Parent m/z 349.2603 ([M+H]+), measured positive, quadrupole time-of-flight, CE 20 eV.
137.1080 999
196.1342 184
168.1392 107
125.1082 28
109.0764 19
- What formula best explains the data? C19H32N4O2
- SMILES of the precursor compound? CCn1nc(C)c(CNC(=O)C(CC(C)C)N2CCCCC2=O)c1C
- Common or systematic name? N-[(1-ethyl-3,5-dimethyl-1H-pyrazol-4-yl)methyl]-4-methyl-2-(2-oxopiperidin-1-yl)pentanamide
